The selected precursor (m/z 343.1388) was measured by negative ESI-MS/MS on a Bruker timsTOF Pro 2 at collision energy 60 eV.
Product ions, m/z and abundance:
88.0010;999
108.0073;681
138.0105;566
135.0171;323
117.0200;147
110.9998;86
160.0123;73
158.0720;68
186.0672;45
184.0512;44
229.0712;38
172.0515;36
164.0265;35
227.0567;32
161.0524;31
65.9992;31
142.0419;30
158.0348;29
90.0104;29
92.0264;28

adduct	[M-H]-
candidate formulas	C15H19F3N4O2 (+0.2 ppm), C10H25FN6O2S2 (-1.1 ppm), C11H26FN4O3PS (+3.9 ppm), C18H26F2S2 (+4.9 ppm), C21H17FN4 (+6.8 ppm); 63 CHNOPSFCl formulas within 10 ppm
formula	C15H19F3N4O2
smiles	O=C(NCC1CC1)C1CCCN(C(=O)c2[nH]ncc2C(F)(F)F)C1
name	N-(cyclopropylmethyl)-1-[4-(trifluoromethyl)-1H-pyrazole-5-carbonyl]piperidine-3-carboxamide
